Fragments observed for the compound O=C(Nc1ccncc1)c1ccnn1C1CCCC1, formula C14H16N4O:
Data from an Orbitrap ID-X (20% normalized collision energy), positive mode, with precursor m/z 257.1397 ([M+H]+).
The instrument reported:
<pre>
257.1399 [100] [C14H17N4O+]
96.0443 [20]
189.0772 [19] [C9H9N4O+]
163.0867 [4] [C9H11N2O+]
121.0396 [3] [C6H5N2O+]
95.0242 [2] [C4H3N2O+]
</pre>
